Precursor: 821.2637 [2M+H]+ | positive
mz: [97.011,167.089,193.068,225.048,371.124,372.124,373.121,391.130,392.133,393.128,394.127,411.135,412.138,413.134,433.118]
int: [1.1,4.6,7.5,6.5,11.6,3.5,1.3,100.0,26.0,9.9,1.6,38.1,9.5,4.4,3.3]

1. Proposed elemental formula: C20H21F3N2O2S
2. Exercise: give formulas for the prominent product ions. 411.135 C20H22F3N2O2S+; 193.068 C11H13OS+; 167.089 C10H15S+
3. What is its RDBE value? 10
4. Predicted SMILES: CC(=O)Nc1ccc(NC(=O)c2cc3c(s2)CCCCCC3)c(C(F)(F)F)c1
5. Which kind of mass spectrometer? Bruker timsTOF Pro 2
6. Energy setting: 60 eV
7. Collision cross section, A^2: 283.7
